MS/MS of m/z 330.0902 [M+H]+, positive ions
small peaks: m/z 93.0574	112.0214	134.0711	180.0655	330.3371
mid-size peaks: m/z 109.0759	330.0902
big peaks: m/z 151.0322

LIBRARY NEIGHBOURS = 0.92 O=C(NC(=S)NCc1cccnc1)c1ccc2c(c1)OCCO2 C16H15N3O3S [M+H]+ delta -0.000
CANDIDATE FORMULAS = C16H15N3O3S (-1.5 ppm), C9H17F5NO4P (+4.2 ppm), C11H18F3N3OS2 (-4.3 ppm), C8H14ClF2N7O3 (+4.4 ppm); 37 CHNOPSFCl formulas within 5 ppm
FORMULA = C16H15N3O3S
FRAGMENTS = 180.0655 C9H10NO3+, 151.0322 C7H7N2S+, 109.0759 C6H9N2+
SMILES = c1c(C(=O)NC(=S)NCc2cccnc2)cccc1C(=O)OC
NAME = methyl 3-{[(pyridin-3-ylmethyl)carbamothioyl]carbamoyl}benzoate
INSTRUMENT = Orbitrap ID-X
COLLISION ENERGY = NCE 20
